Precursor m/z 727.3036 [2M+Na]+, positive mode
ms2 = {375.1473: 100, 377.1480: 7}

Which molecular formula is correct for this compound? C16H24N4O3S
Total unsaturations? 7
Instrument: Bruker timsTOF Pro 2
Energy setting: 40 eV
CCS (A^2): 257.0
